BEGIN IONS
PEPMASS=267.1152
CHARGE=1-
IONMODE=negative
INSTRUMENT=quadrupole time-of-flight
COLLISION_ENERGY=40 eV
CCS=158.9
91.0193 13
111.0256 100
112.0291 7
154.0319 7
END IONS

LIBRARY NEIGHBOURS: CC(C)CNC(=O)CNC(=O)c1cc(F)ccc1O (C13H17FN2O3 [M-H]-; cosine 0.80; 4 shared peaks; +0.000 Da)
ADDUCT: [M-H]-
NEUTRAL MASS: 268.1223
FORMULA: C13H17FN2O3
PRECURSOR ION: C13H16FN2O3-
FRAGMENTS: 154.0319 C7H5FNO2-; 111.0256 C6H4FO-; 91.0193 C6H3O-
GROUPS: amide; phenol; benzene ring; aryl fluoride
SMILES: CCCNC(=O)CCNC(=O)c1c(O)cccc1F
